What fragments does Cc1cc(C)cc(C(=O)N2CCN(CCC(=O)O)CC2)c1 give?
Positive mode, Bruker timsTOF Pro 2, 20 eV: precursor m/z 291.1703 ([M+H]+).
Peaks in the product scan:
strong (>30%): 133.065 [C9H9O+] 291.171 [C16H23N2O3+]
medium (5-30%): 99.091 [C5H11N2+] 231.150 [C14H19N2O+]
weak (<5%): 105.071 [C8H9+] 157.097 [C7H13N2O2+] 176.106 [C11H14NO+] 248.128 [C14H18NO3+]
